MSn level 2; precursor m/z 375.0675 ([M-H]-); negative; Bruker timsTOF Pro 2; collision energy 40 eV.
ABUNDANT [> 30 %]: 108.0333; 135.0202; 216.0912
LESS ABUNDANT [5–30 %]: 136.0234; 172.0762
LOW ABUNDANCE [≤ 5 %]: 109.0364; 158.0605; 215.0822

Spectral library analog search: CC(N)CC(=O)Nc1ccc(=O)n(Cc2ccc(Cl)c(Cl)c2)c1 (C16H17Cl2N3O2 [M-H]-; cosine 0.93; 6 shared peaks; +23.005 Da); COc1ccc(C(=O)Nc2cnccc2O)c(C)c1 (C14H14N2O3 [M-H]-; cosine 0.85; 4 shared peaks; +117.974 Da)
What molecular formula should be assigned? C19H18Cl2N2O2
Which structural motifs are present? amide; benzene ring; pyridine; aryl chloride
Which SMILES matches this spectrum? O=C(CC1C=CCC1)Nc1ccc(=O)n(Cc2ccc(Cl)c(Cl)c2)c1
